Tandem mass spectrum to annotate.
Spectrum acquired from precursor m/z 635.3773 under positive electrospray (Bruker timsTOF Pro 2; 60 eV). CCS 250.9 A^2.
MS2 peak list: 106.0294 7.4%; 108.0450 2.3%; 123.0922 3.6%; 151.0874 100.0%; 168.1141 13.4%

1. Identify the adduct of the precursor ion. [2M+H]+
2. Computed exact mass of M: 317.1852
3. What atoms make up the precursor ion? C32H47N10O4+
4. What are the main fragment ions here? 168.1141 C8H14N3O+, 151.0874 C8H11N2O+, 106.0294 C6H4NO+
5. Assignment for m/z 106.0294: C6H4NO+
6. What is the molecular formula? C16H23N5O2
7. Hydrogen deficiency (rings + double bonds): 8
8. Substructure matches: amide; aniline nitrogen
9. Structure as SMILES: C(c1nnc(NCc2ccc(C(=O)N(C)C)[nH]2)o1)C1CCCC1
